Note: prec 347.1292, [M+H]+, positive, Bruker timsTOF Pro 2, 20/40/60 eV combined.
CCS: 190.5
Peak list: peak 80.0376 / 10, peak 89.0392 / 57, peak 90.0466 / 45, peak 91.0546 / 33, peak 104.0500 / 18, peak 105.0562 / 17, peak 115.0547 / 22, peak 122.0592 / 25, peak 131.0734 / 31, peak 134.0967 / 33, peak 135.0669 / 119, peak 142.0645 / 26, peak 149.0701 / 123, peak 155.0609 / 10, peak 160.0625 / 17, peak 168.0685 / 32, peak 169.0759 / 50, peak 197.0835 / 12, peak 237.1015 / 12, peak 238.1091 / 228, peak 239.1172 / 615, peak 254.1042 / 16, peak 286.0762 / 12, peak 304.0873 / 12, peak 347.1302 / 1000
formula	C15H18N6O2S
smiles	Cc1nc2ccc(NCc3ccc(S(=O)(=O)N(C)C)cc3)nn2n1
